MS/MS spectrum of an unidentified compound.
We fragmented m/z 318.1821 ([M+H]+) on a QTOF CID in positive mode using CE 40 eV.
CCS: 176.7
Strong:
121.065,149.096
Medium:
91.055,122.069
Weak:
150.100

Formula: C17H23N3O3
Smiles: c1cc(C(C)CN2CCOCC2c2nc(C)no2)ccc1OC
Name: 4-[2-(4-methoxyphenyl)propyl]-3-(3-methyl-1,2,4-oxadiazol-5-yl)morpholine
